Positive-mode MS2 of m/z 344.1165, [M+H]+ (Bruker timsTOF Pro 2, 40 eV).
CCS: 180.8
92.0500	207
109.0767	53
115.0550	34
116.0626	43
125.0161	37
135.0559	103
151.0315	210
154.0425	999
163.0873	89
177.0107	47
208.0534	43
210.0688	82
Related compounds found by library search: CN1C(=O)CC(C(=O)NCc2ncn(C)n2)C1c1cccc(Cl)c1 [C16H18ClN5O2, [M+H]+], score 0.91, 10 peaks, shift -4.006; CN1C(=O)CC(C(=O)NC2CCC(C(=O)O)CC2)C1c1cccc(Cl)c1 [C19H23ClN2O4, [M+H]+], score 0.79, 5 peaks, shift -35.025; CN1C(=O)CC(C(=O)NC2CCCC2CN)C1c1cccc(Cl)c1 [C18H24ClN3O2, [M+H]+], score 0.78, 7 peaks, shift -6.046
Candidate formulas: C9H20ClFN7O2P (+1.0 ppm), C18H18ClN3O2 (+1.4 ppm), C13H19Cl2N7 (+3.9 ppm), C12H23Cl2N3O4 (+7.8 ppm), C13H20F3NO4S (+7.9 ppm); 67 CHNOPSFCl formulas within 10 ppm
Which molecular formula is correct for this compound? C18H18ClN3O2
Assign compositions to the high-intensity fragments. 210.0688 C11H13ClNO+, 177.0107 C10H6ClO+, 163.0873 C9H11N2O+, 154.0425 C8H9ClN+, 151.0315 C9H8Cl+, 135.0559 C7H7N2O+, 109.0767 C6H9N2+, 92.0500 C6H6N+
Notable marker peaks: 125.0161 = chlorobenzyl
What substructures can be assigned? amide; lactam; benzene ring; pyridine; aryl chloride
2D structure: CN1C(=O)CC(C(=O)NCc2cccnc2)C1c1cccc(Cl)c1
